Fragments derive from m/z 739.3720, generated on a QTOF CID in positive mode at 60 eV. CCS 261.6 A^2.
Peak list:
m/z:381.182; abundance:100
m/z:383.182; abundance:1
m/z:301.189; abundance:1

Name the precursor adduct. [2M+Na]+. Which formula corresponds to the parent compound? C17H30N2O4S. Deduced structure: CS(=O)(=O)C1CCCN(C(=O)NC2CCOC3(CCCCC3)C2)C1.
